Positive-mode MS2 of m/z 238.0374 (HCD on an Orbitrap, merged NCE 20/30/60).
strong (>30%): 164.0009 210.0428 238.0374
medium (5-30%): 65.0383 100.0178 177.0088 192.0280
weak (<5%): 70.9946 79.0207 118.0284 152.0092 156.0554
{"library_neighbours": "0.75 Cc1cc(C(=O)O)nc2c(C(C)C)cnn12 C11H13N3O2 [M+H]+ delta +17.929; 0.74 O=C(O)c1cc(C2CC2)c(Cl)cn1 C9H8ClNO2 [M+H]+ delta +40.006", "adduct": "[M+H]+", "neutral_mass": "237.0305", "formula": "C10H8ClN3O2", "neutral_losses": "CO (carbon monoxide) to 210.0428", "smiles": "O=C(O)c1cc(C2CC2)nc2c(Cl)cnn12"}
